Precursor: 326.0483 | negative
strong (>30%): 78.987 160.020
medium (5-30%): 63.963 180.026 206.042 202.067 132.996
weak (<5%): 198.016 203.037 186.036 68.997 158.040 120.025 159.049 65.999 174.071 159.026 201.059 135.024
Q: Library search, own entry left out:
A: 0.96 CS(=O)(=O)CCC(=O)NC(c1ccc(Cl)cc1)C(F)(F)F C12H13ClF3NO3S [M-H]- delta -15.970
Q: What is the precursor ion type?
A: [M-H]-
Q: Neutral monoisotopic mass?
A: 327.0552
Q: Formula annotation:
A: C12H13F4NO3S
Q: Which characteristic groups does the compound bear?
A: amide; sulfone; benzene ring; trifluoromethyl; aryl fluoride
Q: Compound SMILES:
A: CS(=O)(=O)CCC(=O)NC(c1ccc(F)cc1)C(F)(F)F
Q: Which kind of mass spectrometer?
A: Bruker timsTOF Pro 2
Q: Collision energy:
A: 40 eV
Q: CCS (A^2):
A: 163.4
